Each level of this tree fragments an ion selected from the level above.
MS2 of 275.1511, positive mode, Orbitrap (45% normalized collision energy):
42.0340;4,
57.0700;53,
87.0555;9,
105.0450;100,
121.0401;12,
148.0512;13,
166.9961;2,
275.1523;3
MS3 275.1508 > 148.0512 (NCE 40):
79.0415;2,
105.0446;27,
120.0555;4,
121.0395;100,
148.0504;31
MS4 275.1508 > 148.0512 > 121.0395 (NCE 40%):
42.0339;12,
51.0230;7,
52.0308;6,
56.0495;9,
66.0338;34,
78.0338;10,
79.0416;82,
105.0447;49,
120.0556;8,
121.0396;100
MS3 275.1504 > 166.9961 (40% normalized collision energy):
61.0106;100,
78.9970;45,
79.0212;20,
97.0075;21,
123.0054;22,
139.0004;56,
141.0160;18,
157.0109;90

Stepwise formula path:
C14H19N4O2+ -(C7H13NO)-> C7H6N3O+ -(CHN)-> C6H5N2O+
{"adduct": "[M+H]+", "formula": "C14H18N4O2", "smiles": "CC(NC(=O)C(C)(C)C)c1nc(-c2ccncc2)no1"}
